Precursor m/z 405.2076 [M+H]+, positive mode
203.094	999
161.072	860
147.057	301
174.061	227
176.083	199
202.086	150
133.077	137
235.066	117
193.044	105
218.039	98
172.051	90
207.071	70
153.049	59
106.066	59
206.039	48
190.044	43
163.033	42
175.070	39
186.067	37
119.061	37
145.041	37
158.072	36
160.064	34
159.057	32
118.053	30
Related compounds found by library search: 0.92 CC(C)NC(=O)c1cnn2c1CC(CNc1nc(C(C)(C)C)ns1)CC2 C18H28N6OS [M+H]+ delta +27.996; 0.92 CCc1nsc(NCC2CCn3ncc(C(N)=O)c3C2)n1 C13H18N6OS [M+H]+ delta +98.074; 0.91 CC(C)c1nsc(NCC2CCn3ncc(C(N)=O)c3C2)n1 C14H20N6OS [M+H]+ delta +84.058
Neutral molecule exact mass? 404.1994
Formulas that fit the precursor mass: C27H24N4 (+0.6 ppm), C19H28N6O2S (+2.2 ppm), C15H32Cl2F2N6 (-7.5 ppm), C19H31F2N2O3P (-9.2 ppm); 103 CHNOPSFCl formulas within 10 ppm
Elemental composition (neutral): C19H28N6O2S
Molecular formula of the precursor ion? C19H29N6O2S+
Major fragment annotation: 203.094 C10H11N4O+, 161.072 C9H9N2O+, 147.057 C8H7N2O+
What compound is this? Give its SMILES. CC(C)(C)c1nsc(NCC2CCn3ncc(C(=O)N4CCOCC4)c3C2)n1
Instrument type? Bruker timsTOF Pro 2
CE: 60 eV
CCS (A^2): 196.1
